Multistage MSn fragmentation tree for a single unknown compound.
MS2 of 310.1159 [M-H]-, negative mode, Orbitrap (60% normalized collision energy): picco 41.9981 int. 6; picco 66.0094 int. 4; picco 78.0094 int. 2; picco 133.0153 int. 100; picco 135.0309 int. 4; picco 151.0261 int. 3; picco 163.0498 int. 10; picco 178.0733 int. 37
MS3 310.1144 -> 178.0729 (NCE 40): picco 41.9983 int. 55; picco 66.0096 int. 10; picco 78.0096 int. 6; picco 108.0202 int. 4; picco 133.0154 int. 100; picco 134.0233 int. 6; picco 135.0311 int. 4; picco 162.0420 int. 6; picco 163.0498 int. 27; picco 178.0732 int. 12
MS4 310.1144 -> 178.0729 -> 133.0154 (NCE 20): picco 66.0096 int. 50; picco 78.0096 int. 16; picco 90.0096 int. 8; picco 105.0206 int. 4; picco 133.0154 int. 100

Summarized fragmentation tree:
C12H16N5O5- -(C5H8O4)-> C7H8N5O- -(C2H7N)-> C5HN4O-
FORMULA: C12H17N5O5
NAME: N,N-Dimethylguanosine
SMILES: CN(C)c1nc(=O)c2ncn(C3OC(CO)C(O)C3O)c2[nH]1
REPORTED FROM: Lactobacillus acidophilus
